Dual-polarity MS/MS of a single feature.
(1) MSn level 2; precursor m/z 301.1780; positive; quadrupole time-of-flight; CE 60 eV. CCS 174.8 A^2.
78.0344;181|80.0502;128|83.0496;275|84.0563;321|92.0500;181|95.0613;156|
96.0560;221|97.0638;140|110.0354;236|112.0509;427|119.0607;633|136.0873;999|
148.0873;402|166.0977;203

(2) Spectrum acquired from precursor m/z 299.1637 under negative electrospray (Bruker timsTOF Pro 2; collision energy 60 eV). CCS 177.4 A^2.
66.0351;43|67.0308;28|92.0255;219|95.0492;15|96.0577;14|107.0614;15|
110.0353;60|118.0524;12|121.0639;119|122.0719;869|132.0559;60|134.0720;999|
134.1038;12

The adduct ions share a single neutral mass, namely 300.1707 from 301.1780 as [M+H]+, 300.1710 from 299.1637 as [M-H]-.
Question: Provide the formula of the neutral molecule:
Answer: C15H20N6O
Question: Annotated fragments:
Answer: from the [M-H]- precursor, 134.0720 C7H8N3-; 132.0559 C7H6N3-; 122.0719 C6H8N3-; 110.0353 C4H4N3O-; 92.0255 C4H2N3-
Question: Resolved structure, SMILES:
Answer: Cc1nnc(C2OCCC2CNc2ccnc(C3CC3)n2)[nH]1
